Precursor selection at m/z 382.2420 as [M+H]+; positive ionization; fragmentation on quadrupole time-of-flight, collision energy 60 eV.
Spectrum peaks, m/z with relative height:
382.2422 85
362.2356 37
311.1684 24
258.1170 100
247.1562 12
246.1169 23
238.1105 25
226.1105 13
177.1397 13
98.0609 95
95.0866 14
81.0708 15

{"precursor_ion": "C19H30F2N5O+", "neutral_losses": "FH (hydrogen fluoride) to 362.2356, C4H9N (pyrrolidine) to 311.1684", "formula": "C19H29F2N5O", "groups": "amide, aniline nitrogen, piperidine, pyrrolidine", "smiles": "O=C(c1nnc(N2CCC3(CCCCC3)CC2)n1CC(F)F)N1CCCC1"}
